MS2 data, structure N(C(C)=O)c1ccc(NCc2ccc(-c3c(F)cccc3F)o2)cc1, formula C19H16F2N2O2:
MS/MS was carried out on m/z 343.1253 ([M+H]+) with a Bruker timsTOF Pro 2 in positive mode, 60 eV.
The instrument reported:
193.0462:67 C11H7F2O+;173.0534:9;164.0445:100 C10H6F2+;145.0449:62 C10H6F+;141.0234:8;141.0160:10;126.0436:19;121.0779:10
